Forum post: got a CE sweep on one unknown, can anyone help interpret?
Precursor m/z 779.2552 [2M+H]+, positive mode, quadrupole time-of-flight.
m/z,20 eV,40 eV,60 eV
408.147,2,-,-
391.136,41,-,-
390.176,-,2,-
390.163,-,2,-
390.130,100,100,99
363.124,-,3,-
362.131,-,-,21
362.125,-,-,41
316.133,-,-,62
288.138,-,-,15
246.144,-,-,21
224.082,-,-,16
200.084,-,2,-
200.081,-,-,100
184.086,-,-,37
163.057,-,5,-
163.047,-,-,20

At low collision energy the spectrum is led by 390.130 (C19H16N7O3+); at high energy, 200.081 (C11H10N3O+) takes over.
For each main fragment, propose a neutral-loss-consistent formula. 390.130 C19H16N7O3+; 200.081 C11H10N3O+; 184.086 C11H10N3+
Candidate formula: C19H15N7O3
Can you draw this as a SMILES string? Cc1ccc(-c2ncc[nH]2)cc1NC(=O)c1cn(-c2cccc([N+](=O)[O-])c2)nn1
